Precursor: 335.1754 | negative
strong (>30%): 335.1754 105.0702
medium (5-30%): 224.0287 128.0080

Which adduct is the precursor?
[M-H]-
What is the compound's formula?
C21H24N2O2
Main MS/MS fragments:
105.0702 C8H9-
Compute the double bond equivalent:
11
Functional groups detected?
amide, lactam, benzene ring
In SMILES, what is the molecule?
C1CCCN(c2cc(NC(=O)Cc3cccc(C)c3)ccc2C)C1=O
Instrument:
Orbitrap ID-X
Which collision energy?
20% (normalized)
